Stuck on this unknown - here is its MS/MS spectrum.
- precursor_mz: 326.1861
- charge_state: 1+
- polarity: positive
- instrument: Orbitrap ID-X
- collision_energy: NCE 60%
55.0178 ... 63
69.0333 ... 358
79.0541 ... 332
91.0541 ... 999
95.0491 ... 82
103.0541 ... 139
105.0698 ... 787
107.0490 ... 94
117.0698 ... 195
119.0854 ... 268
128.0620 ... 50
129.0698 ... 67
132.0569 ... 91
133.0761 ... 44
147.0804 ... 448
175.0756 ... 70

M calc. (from [M+H]+): 326.1861 - 1.0073 = 325.1788 Da
Neutral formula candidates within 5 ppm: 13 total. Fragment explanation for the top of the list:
C19H23N3O2 -0.6 ppm, 100%
C12H23N9S -2.7 ppm, 72%
C12H20FN9O +4.1 ppm, 98%
C16H24FN3O3 -4.1 ppm, 100%
Rather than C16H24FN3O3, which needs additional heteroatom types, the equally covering C19H23N3O2 is selected (-0.6 ppm, RDBE 10).
Annotated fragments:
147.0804 C10H11O+, loss of C9H13N3O
119.0854 C9H11+, loss of C10H13N3O2
117.0698 C9H9+, loss of C10H15N3O2
105.0698 C8H9+, loss of C11H15N3O2
91.0541 C7H7+, loss of C12H17N3O2
79.0541 C6H7+, loss of C13H17N3O2
69.0333 C4H5O+, loss of C15H19N3O
Product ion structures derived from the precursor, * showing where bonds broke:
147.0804 *c1cc(C2CC2)oc1C1CC1
Candidate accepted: O=C(c1cc(C2CC2)oc1C1CC1)N1CCCC(c2ccn[nH]2)C1, C19H23N3O2.
Stereochemistry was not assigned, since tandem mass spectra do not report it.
